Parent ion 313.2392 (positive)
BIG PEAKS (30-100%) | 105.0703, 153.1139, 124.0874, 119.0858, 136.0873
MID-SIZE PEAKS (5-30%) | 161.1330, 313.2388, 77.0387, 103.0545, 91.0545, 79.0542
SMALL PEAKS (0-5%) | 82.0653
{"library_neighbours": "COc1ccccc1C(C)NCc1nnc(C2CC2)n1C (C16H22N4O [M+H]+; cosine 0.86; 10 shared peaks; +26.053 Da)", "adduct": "[M+H]+", "neutral_mass": "312.2314", "candidate_formulas": "C19H28N4 (+1.7 ppm), C13H30F2N4O2 (-5.6 ppm), C16H32N4S (-9.1 ppm); 7 CHNOPSFCl formulas within 10 ppm", "formula": "C19H28N4", "diagnostic_ions": "91.0545 = benzyl/tropylium; 77.0387 = phenyl", "smiles": "Cc1ccccc1C(NCc1nnc(C2CC2)n1C)C(C)(C)C", "name": "[(5-cyclopropyl-4-methyl-4H-1,2,4-triazol-3-yl)methyl][2,2-dimethyl-1-(2-methylphenyl)propyl]amine", "instrument": "Bruker timsTOF Pro 2", "collision_energy": "20/40/60 eV combined", "ccs": "177.2"}
